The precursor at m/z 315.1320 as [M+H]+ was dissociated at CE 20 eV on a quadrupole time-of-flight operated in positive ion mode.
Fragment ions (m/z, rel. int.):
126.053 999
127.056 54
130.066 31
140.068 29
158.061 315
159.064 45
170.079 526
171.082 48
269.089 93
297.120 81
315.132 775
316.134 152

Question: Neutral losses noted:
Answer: H2O (water) to 297.120
Question: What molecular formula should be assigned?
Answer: C15H17F3N2O2
Question: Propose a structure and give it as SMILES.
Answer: OCCCN(Cc1cc(-c2ccccc2)no1)CC(F)(F)F
